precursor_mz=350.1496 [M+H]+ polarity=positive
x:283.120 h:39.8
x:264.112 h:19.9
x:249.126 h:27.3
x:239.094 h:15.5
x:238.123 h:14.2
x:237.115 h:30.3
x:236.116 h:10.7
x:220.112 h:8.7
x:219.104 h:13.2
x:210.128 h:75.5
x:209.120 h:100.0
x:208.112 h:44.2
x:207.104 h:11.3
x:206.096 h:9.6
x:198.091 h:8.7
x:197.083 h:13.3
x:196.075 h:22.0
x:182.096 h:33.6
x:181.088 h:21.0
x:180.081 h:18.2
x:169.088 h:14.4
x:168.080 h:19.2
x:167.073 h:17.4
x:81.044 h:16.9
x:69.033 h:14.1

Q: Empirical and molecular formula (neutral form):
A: C20H19N3O3
Q: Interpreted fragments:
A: 283.120 C17H17NO3+, 237.115 C16H15NO+, 210.128 C15H16N+, 209.120 C15H15N+, 208.112 C15H14N+, 196.075 C13H10NO+, 182.096 C13H12N+, 181.088 C13H11N+
Q: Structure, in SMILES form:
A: O=C(O)C1CCOC1c1cncc(-c2cccc(Cn3cccn3)c2)c1
Q: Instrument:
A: Orbitrap ID-X
Q: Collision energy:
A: 60% (normalized)
